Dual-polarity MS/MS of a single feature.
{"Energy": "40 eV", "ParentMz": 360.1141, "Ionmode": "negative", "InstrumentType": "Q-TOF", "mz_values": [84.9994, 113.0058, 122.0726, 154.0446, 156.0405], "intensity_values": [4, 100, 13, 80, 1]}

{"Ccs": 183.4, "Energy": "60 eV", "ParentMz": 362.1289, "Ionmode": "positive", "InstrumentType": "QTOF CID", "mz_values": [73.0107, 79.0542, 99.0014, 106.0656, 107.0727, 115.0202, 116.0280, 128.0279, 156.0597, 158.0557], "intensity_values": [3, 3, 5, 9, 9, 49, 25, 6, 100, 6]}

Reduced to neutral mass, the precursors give 361.1214 from 360.1141 as [M-H]-; 361.1216 from 362.1289 as [M+H]+.
formula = C16H19N5O3S
fragments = from the [M+H]+ precursor, 156.0597 C6H10N3S+; 128.0279 C4H6N3S+; 116.0280 C3H6N3S+; 107.0727 C7H9N+; 106.0656 C7H8N+
smiles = c1cc(NC(=O)CCSc2nnc(C)n2CC=C)c(C)c([N+](=O)[O-])c1
name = N-(2-methyl-3-nitrophenyl)-3-{[5-methyl-4-(prop-2-en-1-yl)-4H-1,2,4-triazol-3-yl]sulfanyl}propanamide
